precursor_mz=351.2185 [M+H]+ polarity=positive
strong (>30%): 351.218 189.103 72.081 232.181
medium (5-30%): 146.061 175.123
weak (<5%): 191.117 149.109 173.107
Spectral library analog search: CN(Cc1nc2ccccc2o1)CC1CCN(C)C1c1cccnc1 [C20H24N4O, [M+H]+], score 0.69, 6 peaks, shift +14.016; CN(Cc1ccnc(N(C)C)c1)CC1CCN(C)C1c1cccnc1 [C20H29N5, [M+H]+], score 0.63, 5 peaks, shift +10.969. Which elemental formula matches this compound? C21H26N4O. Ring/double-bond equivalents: 11. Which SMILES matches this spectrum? CC(c1nc2ccccc2o1)N(C)CC1CCN(C)C1c1cccnc1. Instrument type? Bruker timsTOF Pro 2. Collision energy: 20 eV. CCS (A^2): 183.7.
